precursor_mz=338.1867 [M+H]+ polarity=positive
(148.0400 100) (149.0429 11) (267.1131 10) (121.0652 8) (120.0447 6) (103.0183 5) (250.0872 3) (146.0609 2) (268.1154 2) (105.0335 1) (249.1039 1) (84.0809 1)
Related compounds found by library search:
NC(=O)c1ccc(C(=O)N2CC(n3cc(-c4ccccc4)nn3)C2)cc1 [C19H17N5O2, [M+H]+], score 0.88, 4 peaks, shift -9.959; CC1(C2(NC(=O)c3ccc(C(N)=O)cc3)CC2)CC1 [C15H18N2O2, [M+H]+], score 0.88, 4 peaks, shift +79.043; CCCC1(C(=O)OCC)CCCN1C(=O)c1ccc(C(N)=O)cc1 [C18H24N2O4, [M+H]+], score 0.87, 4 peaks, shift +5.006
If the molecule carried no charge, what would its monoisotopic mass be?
337.1790
Composition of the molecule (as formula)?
C20H23N3O2
So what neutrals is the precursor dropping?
C4H9N (pyrrolidine) to 267.1131
Substructures:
amide; tertiary amine; benzene ring; pyrrolidine
SMILES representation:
NC(=O)c1ccc(C(=O)Nc2ccc(CCN3CCCC3)cc2)cc1
Putative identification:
N1-{4-[2-(pyrrolidin-1-yl)ethyl]phenyl}benzene-1,4-dicarboxamide
Which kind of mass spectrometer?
Bruker timsTOF Pro 2
CE:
40 eV
Collision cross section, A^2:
184.5
